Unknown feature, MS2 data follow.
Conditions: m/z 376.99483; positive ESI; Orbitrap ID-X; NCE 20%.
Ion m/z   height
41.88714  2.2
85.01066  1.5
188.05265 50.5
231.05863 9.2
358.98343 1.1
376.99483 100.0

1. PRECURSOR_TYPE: [M+H]+
2. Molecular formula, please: C16H13BrN2O2S
3. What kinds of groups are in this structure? amide; benzene ring; furan; thiazole; aryl bromide
4. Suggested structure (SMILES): O=C(NCCc1csc(-c2ccccc2)n1)c1ccc(Br)o1
